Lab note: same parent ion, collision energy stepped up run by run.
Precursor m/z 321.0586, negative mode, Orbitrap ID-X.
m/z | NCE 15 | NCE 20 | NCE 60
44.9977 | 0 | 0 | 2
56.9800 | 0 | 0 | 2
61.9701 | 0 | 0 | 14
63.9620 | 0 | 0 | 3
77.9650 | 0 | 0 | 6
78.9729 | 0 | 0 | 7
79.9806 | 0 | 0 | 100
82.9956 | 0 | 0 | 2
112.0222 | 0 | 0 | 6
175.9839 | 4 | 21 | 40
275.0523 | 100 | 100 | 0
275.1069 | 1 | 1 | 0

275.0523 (C10H15N2O3S2-) is most intense at low collision energy but is overtaken by 79.9806 (H2NO2S-) at high collision energy.
State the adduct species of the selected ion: [M+HCOO]-
What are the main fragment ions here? 275.0523 C10H15N2O3S2-, 175.9839 C5H6NO2S2-, 79.9806 H2NO2S-, 61.9701 NOS-
Neutral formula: C10H16N2O3S2
Report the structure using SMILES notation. S(N)(=O)(=O)c1cc(C(=O)NC(C)CC)sc1C
